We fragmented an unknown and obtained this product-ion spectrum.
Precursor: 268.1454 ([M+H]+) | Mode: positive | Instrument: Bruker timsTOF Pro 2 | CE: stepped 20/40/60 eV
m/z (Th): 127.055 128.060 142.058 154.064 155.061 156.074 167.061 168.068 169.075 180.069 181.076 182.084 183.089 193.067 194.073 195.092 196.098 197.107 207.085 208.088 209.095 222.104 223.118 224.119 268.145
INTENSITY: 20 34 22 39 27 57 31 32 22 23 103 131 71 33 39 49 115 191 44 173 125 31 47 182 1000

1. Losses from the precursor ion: C4H9NO (morpholine) to 181.076
2. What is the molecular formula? C16H17N3O
3. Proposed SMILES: Cc1cc(C)c2ncc(C#N)c(N3CCOCC3)c2c1
